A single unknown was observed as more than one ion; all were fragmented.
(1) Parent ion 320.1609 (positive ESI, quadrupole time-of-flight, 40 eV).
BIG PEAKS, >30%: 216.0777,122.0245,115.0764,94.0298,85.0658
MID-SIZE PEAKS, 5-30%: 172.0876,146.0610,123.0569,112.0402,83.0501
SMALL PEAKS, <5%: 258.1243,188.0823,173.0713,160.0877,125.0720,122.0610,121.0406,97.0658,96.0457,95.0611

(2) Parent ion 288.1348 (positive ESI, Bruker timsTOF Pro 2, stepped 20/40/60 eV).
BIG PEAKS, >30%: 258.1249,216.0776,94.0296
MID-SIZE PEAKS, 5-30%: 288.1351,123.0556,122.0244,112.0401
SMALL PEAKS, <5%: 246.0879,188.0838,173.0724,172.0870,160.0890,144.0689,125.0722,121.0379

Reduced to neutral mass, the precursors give 319.1536 from 320.1609 as [M+H]+, 319.1537 from 288.1348 as [M+H-CH3OH]+.
1. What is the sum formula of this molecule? C16H21N3O4
2. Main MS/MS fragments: from the [M+H]+ precursor, 216.0777 C11H10N3O2+; 122.0245 C6H4NO2+; 115.0764 C6H11O2+; 94.0298 C5H4NO+; 85.0658 C5H9O+
3. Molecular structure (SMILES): COC1(c2noc(-c3ncccc3OC(C)C)n2)CCOCC1
